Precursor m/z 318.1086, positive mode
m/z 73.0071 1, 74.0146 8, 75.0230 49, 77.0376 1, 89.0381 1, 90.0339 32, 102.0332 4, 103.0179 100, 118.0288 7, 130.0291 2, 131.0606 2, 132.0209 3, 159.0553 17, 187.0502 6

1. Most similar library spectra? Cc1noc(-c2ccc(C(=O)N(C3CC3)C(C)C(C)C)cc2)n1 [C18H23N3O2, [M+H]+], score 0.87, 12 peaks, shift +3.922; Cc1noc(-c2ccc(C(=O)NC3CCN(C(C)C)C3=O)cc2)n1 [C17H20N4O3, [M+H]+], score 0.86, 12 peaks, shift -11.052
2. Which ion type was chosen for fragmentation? [M+H]+
3. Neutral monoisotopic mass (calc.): 317.1012
4. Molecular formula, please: C15H15N3O5
5. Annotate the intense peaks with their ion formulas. 103.0179 C7H3O+, 90.0339 C6H4N+, 75.0230 C6H3+
6. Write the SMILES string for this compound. Cc1noc(-c2ccc(C(=O)N3CCOC(C(=O)O)C3)cc2)n1
7. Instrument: Bruker timsTOF Pro 2
8. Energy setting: 60 eV
9. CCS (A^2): 174.9
